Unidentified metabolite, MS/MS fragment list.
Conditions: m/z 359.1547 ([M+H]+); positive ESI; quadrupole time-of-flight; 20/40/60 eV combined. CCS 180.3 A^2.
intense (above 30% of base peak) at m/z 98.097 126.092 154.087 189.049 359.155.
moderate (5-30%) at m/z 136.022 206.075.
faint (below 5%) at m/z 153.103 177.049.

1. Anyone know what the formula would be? C18H22N4O2S
2. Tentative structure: c1(-c2csc(CCNC(=O)CN3CCCCCC3=O)n2)ccccn1
